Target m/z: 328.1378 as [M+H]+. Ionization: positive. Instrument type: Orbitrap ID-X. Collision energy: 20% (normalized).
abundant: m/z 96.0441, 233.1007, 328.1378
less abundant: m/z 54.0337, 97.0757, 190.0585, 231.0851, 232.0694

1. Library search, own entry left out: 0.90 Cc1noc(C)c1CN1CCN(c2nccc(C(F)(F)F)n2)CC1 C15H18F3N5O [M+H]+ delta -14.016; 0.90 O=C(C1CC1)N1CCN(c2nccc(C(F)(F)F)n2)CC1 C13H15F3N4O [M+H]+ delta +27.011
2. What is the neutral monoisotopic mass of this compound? 327.1307
3. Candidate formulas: C14H16F3N5O (-0.5 ppm), C9H22N5O6P (-0.8 ppm), C9H22FN7OS2 (-1.8 ppm), C11H23ClFN5OS (+2.9 ppm), C17H15F2N5 (+3.0 ppm); 21 CHNOPSFCl formulas within 5 ppm
4. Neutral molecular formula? C14H16F3N5O
5. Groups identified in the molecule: tertiary amine, piperazine, pyrimidine, trifluoromethyl
6. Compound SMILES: Cc1oncc1CN1CCN(c2nccc(C(F)(F)F)n2)CC1
7. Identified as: 2-{4-[(5-methyl-1,2-oxazol-4-yl)methyl]piperazin-1-yl}-4-(trifluoromethyl)pyrimidine
